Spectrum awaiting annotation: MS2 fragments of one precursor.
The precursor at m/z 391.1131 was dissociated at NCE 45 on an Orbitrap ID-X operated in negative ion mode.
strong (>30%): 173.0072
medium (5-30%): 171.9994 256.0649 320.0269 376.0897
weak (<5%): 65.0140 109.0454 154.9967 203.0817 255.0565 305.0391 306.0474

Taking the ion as [M-H]-, the neutral mass is 391.1131 + 1.0073 = 392.1204 Da.
Of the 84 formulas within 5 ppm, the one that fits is C19H21FN2O4S (-0.6 ppm, RDBE 10).
Assigned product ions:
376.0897 C18H17FN2O4S-, loss of a methyl radical (CH3)
320.0269 C14H9FN2O4S-, loss of C5H11
256.0649 C11H14NO4S-, loss of C8H6FN
171.9994 C7H5FO2S-, loss of C12H15N2O2
109.0454 C7H6F-, loss of C12H14N2O4S
Explained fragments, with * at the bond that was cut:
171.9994 *S(=O)(=O)c1ccc(F)cc1C
109.0454 *c1ccc(F)cc1C
All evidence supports C19H21FN2O4S with the connectivity Cc1cc(F)ccc1S(=O)(=O)Nc1ccc2c(c1)N(C)C(=O)C(C)(C)CO2.
